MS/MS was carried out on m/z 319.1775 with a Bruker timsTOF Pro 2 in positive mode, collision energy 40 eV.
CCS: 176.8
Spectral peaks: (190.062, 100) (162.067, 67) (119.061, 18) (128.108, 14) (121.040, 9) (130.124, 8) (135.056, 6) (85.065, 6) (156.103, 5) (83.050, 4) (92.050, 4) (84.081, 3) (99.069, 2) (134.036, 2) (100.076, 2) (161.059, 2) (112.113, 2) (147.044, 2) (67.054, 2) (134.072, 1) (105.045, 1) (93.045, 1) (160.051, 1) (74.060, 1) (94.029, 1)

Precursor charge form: [M+H]+. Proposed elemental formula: C16H22N4O3. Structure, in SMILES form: CCN(CC1CCCO1)C(=O)Nc1cc(-c2ccco2)nn1C.
